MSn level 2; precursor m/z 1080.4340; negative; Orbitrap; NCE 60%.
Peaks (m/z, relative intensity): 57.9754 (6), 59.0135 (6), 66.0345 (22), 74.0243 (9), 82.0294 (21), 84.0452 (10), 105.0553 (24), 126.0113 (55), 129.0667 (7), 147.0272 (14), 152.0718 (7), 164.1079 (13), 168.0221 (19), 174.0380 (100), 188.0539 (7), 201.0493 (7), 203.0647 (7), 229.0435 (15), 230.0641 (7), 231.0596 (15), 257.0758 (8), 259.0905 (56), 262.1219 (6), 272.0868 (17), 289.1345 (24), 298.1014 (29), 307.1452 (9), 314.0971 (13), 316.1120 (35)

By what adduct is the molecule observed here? [M+HCOO]-
Neutral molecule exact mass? 1035.4331
Determine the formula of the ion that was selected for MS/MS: C56H67ClN7O11S-
Annotated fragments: 314.0971 C16H16N3O2S-, 298.1014 C16H16N3OS-, 259.0905 C14H15N2OS-, 231.0596 C12H11N2OS-, 229.0435 C12H9N2OS-, 126.0113 C6H5ClN-, 82.0294 C4H4NO-, 66.0345 C4H4N-
Note: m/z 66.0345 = C4H4N-
Loss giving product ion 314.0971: C40H51ClN4O9
Elemental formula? C55H66ClN7O9S
Double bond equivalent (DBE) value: 26
Detected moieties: amide; alcohol; aniline nitrogen; benzene ring; pyrrolidine; thiazole; aryl chloride
Please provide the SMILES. CC(=O)N1c2ccc(-c3ccc(C(=O)NCCOCCOCCOCC(=O)NC(C(=O)N4CC(O)CC4C(=O)NCc4ccc(-c5scnc5C)cc4)C(C)(C)C)cc3)cc2C(Nc2ccc(Cl)cc2)CC1C
What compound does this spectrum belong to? MZP-54
